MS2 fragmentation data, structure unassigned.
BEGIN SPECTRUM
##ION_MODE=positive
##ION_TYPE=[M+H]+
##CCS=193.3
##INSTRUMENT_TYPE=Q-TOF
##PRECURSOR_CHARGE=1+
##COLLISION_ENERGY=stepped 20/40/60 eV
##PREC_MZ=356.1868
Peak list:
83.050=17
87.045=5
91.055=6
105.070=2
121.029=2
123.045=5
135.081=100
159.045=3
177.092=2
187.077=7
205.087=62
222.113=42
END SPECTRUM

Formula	C21H25NO4
Smiles	Cc1cc(CNC(=O)c2ccccc2OCC2CCCO2)cc(C)c1O
Name	N-[(4-hydroxy-3,5-dimethylphenyl)methyl]-2-[(oxolan-2-yl)methoxy]benzamide
